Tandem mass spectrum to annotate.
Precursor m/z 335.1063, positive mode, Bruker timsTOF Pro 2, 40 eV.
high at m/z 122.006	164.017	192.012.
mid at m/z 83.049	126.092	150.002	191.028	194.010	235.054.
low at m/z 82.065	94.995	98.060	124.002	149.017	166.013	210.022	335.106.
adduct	[M+H]+
formula	C16H18N2O4S
smiles	Cc1oc(-c2cccs2)nc1C(=O)N1CCOCC12CCOC2
